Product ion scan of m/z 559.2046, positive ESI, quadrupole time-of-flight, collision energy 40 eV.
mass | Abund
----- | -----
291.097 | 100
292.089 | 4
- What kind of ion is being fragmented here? [2M+Na]+
- Deduce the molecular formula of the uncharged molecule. C13H12N6O
- Major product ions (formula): 291.097 C13H12N6NaO+
